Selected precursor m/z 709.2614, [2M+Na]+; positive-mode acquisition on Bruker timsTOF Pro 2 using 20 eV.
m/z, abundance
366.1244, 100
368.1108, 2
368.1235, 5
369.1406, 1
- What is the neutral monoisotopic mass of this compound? 343.1354
- Elemental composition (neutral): C18H21N3O2S
